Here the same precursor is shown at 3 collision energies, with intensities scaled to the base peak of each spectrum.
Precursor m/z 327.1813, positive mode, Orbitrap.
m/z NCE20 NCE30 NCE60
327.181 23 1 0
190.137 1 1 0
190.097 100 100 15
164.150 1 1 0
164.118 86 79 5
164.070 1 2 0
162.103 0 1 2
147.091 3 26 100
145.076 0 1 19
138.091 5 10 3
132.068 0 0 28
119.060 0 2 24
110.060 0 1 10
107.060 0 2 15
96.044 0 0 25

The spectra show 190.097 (C10H12N3O+) as the strongest signal at low energy, with 147.091 (C9H11N2+) taking its place at high energy.
- By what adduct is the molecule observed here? [M+H]+
- Elemental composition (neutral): C18H22N4O2
- Structure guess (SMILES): CCOc1cccc(NC(=O)NC2CCN(c3ccccn3)C2)c1
